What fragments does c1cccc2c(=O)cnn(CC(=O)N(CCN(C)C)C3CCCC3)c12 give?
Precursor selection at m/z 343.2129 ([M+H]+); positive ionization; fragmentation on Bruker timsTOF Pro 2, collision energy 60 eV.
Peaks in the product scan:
**small** 230.0931, 187.0506, 143.0608, 120.0450, 92.0498
**medium** 159.0557, 147.0555, 131.0609, 129.1025, 105.0341, 104.0498, 77.0389
**large** 132.0451
